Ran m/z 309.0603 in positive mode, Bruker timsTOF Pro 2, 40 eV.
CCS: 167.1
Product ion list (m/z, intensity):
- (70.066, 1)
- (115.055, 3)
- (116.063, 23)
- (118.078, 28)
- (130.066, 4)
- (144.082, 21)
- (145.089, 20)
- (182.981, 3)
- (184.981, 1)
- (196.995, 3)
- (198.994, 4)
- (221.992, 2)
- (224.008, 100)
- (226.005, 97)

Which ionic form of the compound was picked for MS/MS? [M+H]+
What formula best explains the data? C14H17BrN2O
What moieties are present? amide; tertiary amine; benzene ring; aryl bromide
Canonical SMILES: c12ccc(Br)cc1CCN(CC(=O)NC1CC1)C2
